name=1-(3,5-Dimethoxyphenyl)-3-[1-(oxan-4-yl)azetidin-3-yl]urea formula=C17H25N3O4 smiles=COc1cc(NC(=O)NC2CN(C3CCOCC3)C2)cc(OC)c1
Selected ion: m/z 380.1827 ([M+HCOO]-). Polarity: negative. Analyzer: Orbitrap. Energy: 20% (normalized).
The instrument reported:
BEGIN PEAKS
[44.998,74]
[61.988,11]
[152.071,73]
[334.176,100]
END PEAKS
